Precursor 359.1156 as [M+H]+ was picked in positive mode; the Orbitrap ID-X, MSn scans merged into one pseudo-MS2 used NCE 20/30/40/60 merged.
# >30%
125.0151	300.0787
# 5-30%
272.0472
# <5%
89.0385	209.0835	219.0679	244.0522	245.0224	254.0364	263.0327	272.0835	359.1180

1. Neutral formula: C19H19ClN2O3
2. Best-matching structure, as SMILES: CCOc1ccc2c(c1)C(NC(C)=O)C(=O)N2Cc1cccc(Cl)c1
3. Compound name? N-[1-(3-chlorobenzyl)-5-ethoxy-2-oxo-2,3-dihydro-1H-indol-3-yl]acetamide
